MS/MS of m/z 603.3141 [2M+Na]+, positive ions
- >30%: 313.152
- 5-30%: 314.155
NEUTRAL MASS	290.1630
FORMULA	C16H22N2O3
INSTRUMENT	Bruker timsTOF Pro 2
COLLISION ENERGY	20 eV
CCS	254.1
